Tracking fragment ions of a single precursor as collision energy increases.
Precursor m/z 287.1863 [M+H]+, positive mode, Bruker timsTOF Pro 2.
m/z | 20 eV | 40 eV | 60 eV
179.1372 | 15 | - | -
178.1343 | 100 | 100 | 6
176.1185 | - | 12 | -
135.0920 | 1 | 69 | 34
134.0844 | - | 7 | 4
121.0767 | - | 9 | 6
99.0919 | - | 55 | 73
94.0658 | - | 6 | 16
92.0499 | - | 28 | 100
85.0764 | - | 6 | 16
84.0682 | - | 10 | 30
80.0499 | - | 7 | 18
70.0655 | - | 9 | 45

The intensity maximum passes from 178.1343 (C10H16N3+) at low energy to 92.0499 (C6H6N+) at high energy.
{"fragments": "178.1343 C10H16N3+, 176.1185 C10H14N3+, 135.0920 C8H11N2+, 99.0919 C5H11N2+, 94.0658 C6H8N+, 92.0499 C6H6N+, 85.0764 C4H9N2+, 84.0682 C4H8N2+", "formula": "C16H22N4O", "smiles": "O=C(NC1CC=CC1)N1CCN(Cc2ccccn2)CC1", "name": "N-(cyclopent-3-en-1-yl)-4-[(pyridin-2-yl)methyl]piperazine-1-carboxamide"}
